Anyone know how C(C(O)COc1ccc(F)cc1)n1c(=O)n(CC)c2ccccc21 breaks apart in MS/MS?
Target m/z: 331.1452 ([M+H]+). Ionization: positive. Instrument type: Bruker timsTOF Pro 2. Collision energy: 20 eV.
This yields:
Big peaks | 175.0873 219.1133 331.1456
Mid-size peaks | 151.0561 201.1030 226.0632 313.1356
Small peaks | 163.0872 254.0576 286.0844
